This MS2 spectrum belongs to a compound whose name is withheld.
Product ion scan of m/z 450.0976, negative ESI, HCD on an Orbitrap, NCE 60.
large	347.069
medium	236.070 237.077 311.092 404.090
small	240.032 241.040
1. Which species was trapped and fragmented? [M+HCOO]-
2. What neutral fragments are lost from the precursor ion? CH2O2 (formic acid from the adduct) to 404.090
3. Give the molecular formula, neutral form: C21H16ClN5O2
4. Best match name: 4-{2-[(4-CHLOROPHENYL)AMINO]-1H-1,3-BENZODIAZOLE-5-CARBONYL}-N-METHYLPYRIDINE-2-CARBOXAMIDE
5. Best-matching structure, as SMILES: c1cc2nc(Nc3ccc(Cl)cc3)[nH]c2cc1C(=O)c1ccnc(C(=O)NC)c1
